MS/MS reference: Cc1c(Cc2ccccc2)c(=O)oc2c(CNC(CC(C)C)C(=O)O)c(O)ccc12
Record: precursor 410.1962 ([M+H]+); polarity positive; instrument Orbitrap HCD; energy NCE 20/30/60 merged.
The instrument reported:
-----
86.0959 <53> = C5H12N+
91.0537 <3> = C7H7+
109.0279 <3> = C6H5O2+
129.0694 <3>
132.1014 <100> = C6H14NO2+
135.0435 <12>
143.0850 <3>
173.0594 <4> = C11H9O2+
201.0541 <2> = C12H9O3+
205.1006 <3> = C16H13+
208.0875 <3> = C15H12O+
223.1108 <3> = C16H15O+
236.0824 <3> = C16H12O2+
251.1059 <6> = C17H15O2+
279.1014 <45> = C18H15O3+
364.1909 <4> = C23H26NO3+
410.1971 <3>
-----
